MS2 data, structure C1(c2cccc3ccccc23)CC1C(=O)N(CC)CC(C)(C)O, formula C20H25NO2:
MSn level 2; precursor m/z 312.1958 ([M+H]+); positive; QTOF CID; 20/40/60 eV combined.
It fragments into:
above 30% of base peak:
100.113	152.062	167.086	176.063	177.070	195.081	294.186
5-30%:
151.055	165.070
below 5%:
141.070	194.073	312.197
